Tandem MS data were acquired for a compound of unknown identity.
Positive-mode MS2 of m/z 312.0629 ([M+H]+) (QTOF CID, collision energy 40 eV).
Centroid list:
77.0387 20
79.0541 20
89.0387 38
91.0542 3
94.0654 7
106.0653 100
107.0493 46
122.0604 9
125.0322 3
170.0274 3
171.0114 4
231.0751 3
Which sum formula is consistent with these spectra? C10H12F3N3O3S. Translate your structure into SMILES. NS(=O)(=O)c1ccc(CNC(=O)NCC(F)(F)F)cc1.
